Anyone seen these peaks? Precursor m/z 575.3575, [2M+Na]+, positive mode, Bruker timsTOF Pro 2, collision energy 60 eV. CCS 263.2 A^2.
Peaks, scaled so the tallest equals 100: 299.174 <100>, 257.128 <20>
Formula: C16H24N2O2
Smiles: CCC1(CC)CN(C(=O)c2ccc(OC(C)C)cn2)C1
